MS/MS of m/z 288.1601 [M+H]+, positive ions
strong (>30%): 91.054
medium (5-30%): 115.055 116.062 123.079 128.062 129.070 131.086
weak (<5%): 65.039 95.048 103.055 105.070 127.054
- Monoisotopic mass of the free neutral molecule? 287.1521
- Molecular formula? C17H21NO3
- Write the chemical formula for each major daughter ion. 131.086 C10H11+, 129.070 C10H9+, 116.062 C9H8+, 115.055 C9H7+, 91.054 C7H7+
- Structure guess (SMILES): Cc1ccccc1C1(C(=O)N2CCC(C)(C(=O)O)C2)CC1
- Compound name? 3-methyl-1-[1-(2-methylphenyl)cyclopropanecarbonyl]pyrrolidine-3-carboxylic acid
- Which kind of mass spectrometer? Bruker timsTOF Pro 2
- Energy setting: 60 eV
- Collision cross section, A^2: 164.3
